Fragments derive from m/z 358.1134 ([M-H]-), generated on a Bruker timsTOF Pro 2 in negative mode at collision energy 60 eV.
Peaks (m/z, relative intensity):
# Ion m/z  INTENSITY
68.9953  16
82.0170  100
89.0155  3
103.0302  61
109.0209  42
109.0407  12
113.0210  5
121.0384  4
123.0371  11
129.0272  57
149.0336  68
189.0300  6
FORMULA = C14H16F3N5O3
PRECURSOR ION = C14H15F3N5O3-
SMILES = [nH]1cc(OC2COCC2NC(=O)Cn2cc(C)c(C(F)(F)F)n2)cn1
